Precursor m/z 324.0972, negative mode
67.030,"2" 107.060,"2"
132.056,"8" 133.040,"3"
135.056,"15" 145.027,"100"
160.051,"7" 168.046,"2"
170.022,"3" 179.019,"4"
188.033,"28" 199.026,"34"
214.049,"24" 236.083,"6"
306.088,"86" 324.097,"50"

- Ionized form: [M-H]-
- Enter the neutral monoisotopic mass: 325.1038
- Neutral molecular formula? C15H14F3N3O2
- Deduced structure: O=C(NC1CC(O)C1n1cccn1)c1ccccc1C(F)(F)F
- Compound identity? N-[(1S,2R,3R)-3-hydroxy-2-(1H-pyrazol-1-yl)cyclobutyl]-2-(trifluoromethyl)benzamide
- MS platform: Bruker timsTOF Pro 2
- Which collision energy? stepped 20/40/60 eV
- CCS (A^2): 166.9
